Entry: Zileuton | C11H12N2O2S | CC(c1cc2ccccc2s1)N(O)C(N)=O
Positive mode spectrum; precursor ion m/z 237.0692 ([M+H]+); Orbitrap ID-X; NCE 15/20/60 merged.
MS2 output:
intense	128.062,161.042 [C10H9S+]
moderate	117.070
faint	60.044 [C2H6NO+],115.054
